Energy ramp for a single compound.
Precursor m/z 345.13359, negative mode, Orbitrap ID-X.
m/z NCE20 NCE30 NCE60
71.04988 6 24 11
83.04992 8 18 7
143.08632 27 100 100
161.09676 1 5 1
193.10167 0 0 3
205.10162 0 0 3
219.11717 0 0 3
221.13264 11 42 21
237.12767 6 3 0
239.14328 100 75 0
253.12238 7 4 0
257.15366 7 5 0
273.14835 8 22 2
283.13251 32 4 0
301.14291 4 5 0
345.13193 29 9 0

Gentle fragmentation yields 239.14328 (C17H19O-) as the main ion, while stronger fragmentation makes 143.08632 (C11H11-) the main ion.
Q: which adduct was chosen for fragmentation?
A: [M-H]-
Q: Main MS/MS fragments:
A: 283.13251 C18H19O3-; 273.14835 C17H21O3-; 239.14328 C17H19O-; 221.13264 C17H17-; 143.08632 C11H11-; 83.04992 C5H7O-; 71.04988 C4H7O-
Q: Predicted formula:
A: C19H22O6
Q: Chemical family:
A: Prenol lipids / Terpene lactones
Q: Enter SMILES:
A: O1C(=O)C2(C)C(O)C1C=C1C3CCC4(O)CC3(CC4=C)C(C(=O)O)C12
Q: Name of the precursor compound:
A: Gibberellic Acid 3-Isolactone
